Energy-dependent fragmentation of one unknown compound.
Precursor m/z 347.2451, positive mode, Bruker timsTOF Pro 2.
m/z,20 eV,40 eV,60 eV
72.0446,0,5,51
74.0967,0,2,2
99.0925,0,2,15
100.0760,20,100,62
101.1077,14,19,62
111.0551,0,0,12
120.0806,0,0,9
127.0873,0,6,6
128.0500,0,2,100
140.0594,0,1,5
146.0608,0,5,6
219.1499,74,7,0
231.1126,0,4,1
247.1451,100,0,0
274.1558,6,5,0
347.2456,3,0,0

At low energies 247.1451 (C14H19N2O2+) dominates the spectrum; 128.0500 (C9H6N+) does so at high energies.
1. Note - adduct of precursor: [M+H]+
2. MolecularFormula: C19H30N4O2
3. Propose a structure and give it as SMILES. CC(C)N(C)C(=O)NC(Cc1ccccc1)C(=O)N1CCN(C)CC1
